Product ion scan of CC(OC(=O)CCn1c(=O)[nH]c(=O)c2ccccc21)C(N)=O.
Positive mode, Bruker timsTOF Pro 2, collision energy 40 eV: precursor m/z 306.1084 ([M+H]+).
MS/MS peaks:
132.0450:100 146.0253:4[C8H4NO2+] 146.0436:2 146.0598:2 149.0196:3 163.0502:26[C8H7N2O2+] 164.0444:2 175.0507:26[C9H7N2O2+]
Collision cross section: 164.6
